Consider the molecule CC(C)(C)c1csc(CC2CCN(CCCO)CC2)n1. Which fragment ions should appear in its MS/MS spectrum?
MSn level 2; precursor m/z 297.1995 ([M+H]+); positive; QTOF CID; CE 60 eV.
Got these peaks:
96.081 | 382; 98.097 | 153; 99.027 | 206; 113.042 | 208; 140.053 | 999; 140.107 | 119; 154.069 | 165; 155.077 | 953; 178.069 | 244; 192.084 | 183; 206.100 | 213
